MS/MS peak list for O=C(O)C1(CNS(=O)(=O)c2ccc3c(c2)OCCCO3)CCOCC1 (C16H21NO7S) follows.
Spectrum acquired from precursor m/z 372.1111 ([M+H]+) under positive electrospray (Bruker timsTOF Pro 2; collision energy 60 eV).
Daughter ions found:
	(111.0429,465) [C6H7O2+]
	(130.0663,698)
	(149.0610,421) [C9H9O2+]
	(157.0718,565) [C7H11NO3+]
	(160.0881,999)
CCS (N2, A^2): 196.8
